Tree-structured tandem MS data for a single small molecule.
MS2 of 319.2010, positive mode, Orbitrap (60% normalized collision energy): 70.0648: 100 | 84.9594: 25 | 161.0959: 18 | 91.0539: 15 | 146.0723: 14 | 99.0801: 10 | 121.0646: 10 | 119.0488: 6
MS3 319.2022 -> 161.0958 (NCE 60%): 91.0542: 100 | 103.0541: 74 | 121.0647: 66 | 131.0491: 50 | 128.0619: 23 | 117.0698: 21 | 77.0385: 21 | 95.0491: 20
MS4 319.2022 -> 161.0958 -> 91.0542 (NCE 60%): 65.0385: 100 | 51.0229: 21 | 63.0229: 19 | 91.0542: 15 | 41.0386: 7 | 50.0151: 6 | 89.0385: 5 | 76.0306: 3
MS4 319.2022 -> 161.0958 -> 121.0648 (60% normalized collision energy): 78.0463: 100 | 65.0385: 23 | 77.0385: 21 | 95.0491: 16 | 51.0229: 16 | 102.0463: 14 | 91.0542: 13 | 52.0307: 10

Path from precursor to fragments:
C18H27N2O3+ -(C7H14N2O2)-> C11H13O+ -(C4H6O)-> C7H7+
C18H27N2O3+ -(C7H14N2O2)-> C11H13O+ -(C3H4)-> C8H9O+
ADDUCT	[M+H]+
FORMULA	C18H26N2O3
SMILES	COc1ccc(C2CCCN2C(=O)NCC2CCOCC2)cc1
